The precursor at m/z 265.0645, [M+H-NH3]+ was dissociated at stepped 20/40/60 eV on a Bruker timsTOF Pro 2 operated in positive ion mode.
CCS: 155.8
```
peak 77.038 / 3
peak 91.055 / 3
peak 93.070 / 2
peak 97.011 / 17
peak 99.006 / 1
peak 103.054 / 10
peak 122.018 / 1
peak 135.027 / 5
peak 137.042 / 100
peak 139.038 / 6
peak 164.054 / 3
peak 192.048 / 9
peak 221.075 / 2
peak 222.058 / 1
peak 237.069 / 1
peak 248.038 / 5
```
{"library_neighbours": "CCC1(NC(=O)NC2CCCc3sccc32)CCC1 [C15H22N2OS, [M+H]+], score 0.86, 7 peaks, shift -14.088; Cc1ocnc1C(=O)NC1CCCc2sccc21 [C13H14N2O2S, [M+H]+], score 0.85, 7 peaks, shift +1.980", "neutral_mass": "281.0834", "formula": "C12H15N3O3S", "precursor_ion": "C12H13N2O3S+", "groups": "amide; thiophene", "smiles": "NC(=O)C(NC(=O)C1CCCc2sccc21)C(N)=O"}
